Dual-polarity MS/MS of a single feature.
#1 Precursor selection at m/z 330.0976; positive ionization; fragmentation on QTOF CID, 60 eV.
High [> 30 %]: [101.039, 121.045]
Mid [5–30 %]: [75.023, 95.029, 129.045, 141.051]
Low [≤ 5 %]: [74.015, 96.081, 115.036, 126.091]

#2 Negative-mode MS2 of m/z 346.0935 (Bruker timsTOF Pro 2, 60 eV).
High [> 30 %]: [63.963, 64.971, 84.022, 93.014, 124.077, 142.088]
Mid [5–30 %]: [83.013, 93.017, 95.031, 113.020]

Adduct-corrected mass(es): 347.1009 from 330.0976 as [M+H-H2O]+, 347.1008 from 346.0935 as [M-H]-.
State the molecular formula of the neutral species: C15H19F2NO4S
Label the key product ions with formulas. from the [M-H]- precursor, 142.088 C7H12NO2-, 124.077 C7H10NO-, 93.014 C6H2F-, 84.022 C4H4O2-, 63.963 O2S-
Compound: 2-{1-[2-(2,6-difluorophenyl)ethanesulfonyl]piperidin-3-yl}acetic acid
In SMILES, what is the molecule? O=C(O)CC1CCCN(S(=O)(=O)CCc2c(F)cccc2F)C1
